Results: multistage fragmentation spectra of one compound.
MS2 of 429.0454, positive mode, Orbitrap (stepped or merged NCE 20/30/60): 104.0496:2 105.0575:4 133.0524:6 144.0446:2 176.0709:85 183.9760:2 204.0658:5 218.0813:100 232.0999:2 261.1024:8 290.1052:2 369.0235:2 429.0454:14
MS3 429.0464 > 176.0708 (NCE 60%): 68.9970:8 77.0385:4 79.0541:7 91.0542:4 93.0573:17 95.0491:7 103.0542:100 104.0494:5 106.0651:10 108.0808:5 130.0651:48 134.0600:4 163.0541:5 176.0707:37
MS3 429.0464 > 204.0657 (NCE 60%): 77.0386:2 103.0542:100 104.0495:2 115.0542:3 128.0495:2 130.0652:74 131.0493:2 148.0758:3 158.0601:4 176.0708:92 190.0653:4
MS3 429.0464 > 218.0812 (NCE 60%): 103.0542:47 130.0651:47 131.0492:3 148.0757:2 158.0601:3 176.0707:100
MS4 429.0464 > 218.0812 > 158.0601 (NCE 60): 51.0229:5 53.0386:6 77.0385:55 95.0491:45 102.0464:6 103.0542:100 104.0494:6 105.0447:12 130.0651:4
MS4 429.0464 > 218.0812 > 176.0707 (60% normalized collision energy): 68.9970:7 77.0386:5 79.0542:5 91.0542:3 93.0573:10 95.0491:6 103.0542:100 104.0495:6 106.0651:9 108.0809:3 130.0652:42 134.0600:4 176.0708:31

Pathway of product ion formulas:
C20H18BrN2O4+ -(C10H8BrNO2)-> C10H10NO2+
C20H18BrN2O4+ -(C9H8BrNO)-> C11H10NO3+
C20H18BrN2O4+ -(C8H6BrNO)-> C12H12NO3+ -(C2H4O2)-> C10H8NO+
C20H18BrN2O4+ -(C8H6BrNO)-> C12H12NO3+ -(C2H2O)-> C10H10NO2+
1. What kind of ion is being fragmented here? [M+H]+
2. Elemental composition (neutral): C20H17BrN2O4
3. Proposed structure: COC(=O)c1cc(OCC(=O)Nc2ccc(Br)cc2)c2cc(C)ccc2n1
